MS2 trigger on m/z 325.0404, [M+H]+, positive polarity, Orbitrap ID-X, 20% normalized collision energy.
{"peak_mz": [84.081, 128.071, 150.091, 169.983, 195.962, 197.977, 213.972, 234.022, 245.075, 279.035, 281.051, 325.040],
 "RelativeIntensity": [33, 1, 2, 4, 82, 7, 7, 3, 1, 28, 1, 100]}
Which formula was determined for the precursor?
C14H14ClN2O3S+
Major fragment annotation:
279.035 C13H12ClN2OS+; 197.977 C8H5ClNOS+; 195.962 C8H3ClNOS+; 169.983 C7H5ClNS+; 84.081 C5H10N+
Determine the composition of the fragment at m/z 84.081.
C5H10N+
Which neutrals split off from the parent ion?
CH2O2 (formic acid (or H2O + CO)) to 279.035
Any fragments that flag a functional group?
84.081 = tetrahydropyridinium (piperidine type)
Formula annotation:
C14H13ClN2O3S
Which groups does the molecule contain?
carboxylic acid; amide; pyridine; piperidine; thiophene; aryl chloride
Enter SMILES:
O=C(O)C1CCCCN1C(=O)c1sc2ncccc2c1Cl
